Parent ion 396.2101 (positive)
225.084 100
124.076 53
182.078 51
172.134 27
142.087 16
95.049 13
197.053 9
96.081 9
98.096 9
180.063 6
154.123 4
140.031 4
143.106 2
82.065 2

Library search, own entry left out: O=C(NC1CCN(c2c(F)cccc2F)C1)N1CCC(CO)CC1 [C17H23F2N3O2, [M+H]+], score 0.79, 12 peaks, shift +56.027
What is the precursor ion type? [M+H]+
State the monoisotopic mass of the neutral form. 395.2020
Based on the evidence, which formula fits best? C20H27F2N3O3
Substructures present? alcohol, aniline nitrogen, urea, benzene ring, piperidine, pyrrolidine, aryl fluoride
SMILES: O=C(NC1CCN(c2c(F)cccc2F)C1)N1CCC2(CC1)CC(O)CCO2
Compound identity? N-[1-(2,6-difluorophenyl)pyrrolidin-3-yl]-4-hydroxy-1-oxa-9-azaspiro[5.5]undecane-9-carboxamide
MS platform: Bruker timsTOF Pro 2
Which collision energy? 40 eV
CCS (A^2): 195.8
